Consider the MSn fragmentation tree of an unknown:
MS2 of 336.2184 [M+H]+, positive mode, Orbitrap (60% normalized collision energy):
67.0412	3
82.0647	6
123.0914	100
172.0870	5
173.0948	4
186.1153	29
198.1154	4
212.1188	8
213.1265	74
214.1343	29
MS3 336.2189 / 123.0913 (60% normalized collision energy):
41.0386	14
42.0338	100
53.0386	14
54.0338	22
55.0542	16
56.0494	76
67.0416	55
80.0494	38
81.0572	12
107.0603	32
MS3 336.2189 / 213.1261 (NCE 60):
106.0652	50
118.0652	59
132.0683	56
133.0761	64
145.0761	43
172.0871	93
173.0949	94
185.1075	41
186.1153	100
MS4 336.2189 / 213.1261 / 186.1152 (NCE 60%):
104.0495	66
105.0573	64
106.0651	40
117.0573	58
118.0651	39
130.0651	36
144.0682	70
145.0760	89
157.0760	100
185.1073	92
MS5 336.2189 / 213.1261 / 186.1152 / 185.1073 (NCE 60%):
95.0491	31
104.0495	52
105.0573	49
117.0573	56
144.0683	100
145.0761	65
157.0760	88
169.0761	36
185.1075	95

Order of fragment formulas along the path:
C20H26N5+, minus C13H15N3 gives C7H11N2+
C20H26N5+, minus C7H11N2 gives C13H15N3+, minus CHN gives C12H14N2+, minus H gives C12H13N2+
Q: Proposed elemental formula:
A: C20H25N5
Q: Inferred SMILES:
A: Cc1cc(C(C)Nc2ccc(-c3cn4c(n3)CCCC4)cc2)nn1C
